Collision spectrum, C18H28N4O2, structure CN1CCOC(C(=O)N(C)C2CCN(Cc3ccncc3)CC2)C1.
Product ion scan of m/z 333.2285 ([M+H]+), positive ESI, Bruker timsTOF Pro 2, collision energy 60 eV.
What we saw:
m/z  Relative intensity
175.123  13
147.105  8
147.093  3
146.097  3
144.082  2
130.066  3
121.076  16
119.061  11
118.067  3
117.059  3
110.072  2
106.065  19
100.077  8
92.050  100
82.066  4
80.050  7
70.065  5
65.039  5
CCS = 189.6
